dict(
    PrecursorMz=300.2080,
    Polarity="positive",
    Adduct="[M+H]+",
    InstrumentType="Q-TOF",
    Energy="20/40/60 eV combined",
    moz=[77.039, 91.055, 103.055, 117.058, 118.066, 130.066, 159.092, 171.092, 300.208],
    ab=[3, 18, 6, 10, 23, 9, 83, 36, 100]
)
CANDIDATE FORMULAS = C18H25N3O (+3.2 ppm), C13H25F4N3 (+7.6 ppm), C11H22FN9 (+8.4 ppm); 11 CHNOPSFCl formulas within 10 ppm
FORMULA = C18H25N3O
FRAGMENTS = 171.092 C11H11N2+; 159.092 C10H11N2+; 91.055 C7H7+
DIAGNOSTIC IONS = 77.039 = phenyl
GROUPS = alcohol; secondary amine; benzene ring; imidazole
SMILES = Cc1ncc(CNC2CCCC2(C)CO)n1-c1ccccc1
